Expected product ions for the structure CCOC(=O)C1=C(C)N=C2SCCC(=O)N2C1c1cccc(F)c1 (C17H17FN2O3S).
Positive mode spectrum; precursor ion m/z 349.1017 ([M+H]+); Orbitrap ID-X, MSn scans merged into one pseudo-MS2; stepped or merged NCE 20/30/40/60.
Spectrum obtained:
```
349.102;100
55.018;50
295.091;37
173.040;29
191.050;18
149.040;15
303.060;13
131.027;12
```
